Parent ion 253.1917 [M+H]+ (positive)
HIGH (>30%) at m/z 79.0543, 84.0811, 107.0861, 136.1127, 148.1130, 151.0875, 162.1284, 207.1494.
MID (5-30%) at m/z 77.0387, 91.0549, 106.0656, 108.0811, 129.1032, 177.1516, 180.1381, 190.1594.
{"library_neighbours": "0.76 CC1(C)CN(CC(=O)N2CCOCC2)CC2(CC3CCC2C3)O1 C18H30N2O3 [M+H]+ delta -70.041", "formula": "C14H24N2O2", "fragments": "148.1130 C10H14N+, 84.0811 C5H10N+, 79.0543 C6H7+", "groups": "amide; tertiary amine; morpholine", "smiles": "CC1(C)CN(CC(N)=O)CC2(CC3CCC2C3)O1", "name": "2-[(1S,2R,4R)-6',6'-dimethylspiro[bicyclo[2.2.1]heptane-2,2'-morpholin]-4'-yl]acetamide", "instrument": "Bruker timsTOF Pro 2", "collision_energy": "40 eV", "ccs": "159.5"}
